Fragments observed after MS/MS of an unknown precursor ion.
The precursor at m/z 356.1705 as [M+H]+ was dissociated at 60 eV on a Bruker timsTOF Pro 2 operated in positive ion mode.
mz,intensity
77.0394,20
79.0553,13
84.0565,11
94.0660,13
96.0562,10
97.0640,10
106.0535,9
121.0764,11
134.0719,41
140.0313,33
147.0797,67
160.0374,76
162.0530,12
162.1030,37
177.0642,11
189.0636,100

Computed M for [M+H]+: 356.1705 - 1.0073 = 355.1632
Within 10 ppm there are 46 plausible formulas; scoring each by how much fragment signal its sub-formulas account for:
C12H22N9O2P -0.5 ppm, 100%
C18H29NO2S2 -2.1 ppm, 96%
C18H21N5O3 -3.4 ppm, 100%
C16H20F3N5O +3.5 ppm, 100%
C15H22FN5O4 -6.6 ppm, 100%
The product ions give C16H20F3N5O and C18H21N5O3 the same support; formula: C16H20F3N5O (+3.5 ppm, RDBE 8).
Product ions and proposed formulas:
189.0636 C8H8F3N2+, loss of C8H13N3O
177.0642 C7H8F3N2+, loss of C9H13N3O
162.1030 C9H12N3+, loss of C7H9F3N2O
162.0530 C7H7F3N+, loss of C9H14N4O
160.0374 C7H5F3N+, loss of C9H16N4O
121.0764 C7H9N2+, loss of C9H12F3N3O
84.0565 C3H6N3+, loss of C13H15F3N2O
Fragment-to-structure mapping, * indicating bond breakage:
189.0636 *CNc1cc(C(F)(F)F)cc(C)n1
177.0642 *Nc1cc(C(F)(F)F)cc(C)n1
162.1030 *CC1CC(c2nnc(C)[nH]2)CC1*
162.0530 *c1cc(C(F)(F)F)cc(C)n1
Conclusion: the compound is Cc1cc(C(F)(F)F)cc(NCC2CC(c3nnc(C)[nH]3)CC2O)n1, formula C16H20F3N5O.
